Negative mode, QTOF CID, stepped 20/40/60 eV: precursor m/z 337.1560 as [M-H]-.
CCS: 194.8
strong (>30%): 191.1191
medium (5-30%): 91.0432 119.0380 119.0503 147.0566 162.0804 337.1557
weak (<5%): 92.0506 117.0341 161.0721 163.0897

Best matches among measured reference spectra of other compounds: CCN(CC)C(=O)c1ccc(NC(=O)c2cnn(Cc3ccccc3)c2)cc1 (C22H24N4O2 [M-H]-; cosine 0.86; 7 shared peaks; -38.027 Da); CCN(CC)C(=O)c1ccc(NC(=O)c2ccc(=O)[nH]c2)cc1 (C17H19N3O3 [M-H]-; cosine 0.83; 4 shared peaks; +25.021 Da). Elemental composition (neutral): C20H22N2O3. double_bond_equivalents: 11. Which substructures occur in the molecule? amide; benzene ring. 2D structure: CCN(CC)C(=O)c1ccc(NC(=O)C2Cc3ccccc3O2)cc1.
